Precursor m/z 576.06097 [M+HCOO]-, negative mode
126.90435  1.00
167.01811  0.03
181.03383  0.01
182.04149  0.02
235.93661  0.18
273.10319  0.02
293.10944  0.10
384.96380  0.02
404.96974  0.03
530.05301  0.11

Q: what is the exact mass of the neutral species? 531.0631. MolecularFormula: C21H21F3IN3O2. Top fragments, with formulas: 126.90435 I-. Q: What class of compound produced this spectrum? Benzoic acids and derivatives. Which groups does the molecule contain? amide; alcohol; secondary amine; aniline nitrogen; benzene ring; piperidine; aryl fluoride. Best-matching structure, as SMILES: O=C(c1ccc(F)c(F)c1Nc1ccc(I)cc1F)N1CC(O)(C2CCCCN2)C1. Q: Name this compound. Cobimetinib. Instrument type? Orbitrap ID-X, MSn scans merged into one pseudo-MS2. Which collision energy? stepped or merged NCE 15/20/40/60.
